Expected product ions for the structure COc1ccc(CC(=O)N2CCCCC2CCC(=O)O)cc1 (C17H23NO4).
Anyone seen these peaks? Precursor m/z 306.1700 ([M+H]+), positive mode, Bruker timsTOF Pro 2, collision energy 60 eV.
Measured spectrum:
strong (>30%): 121.0653 140.1077
medium (5-30%): 77.0389 78.0468 81.0702 84.0447 91.0544 138.0919
weak (<5%): 96.0809 106.0419 122.0967
Ion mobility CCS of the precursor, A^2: 172.2
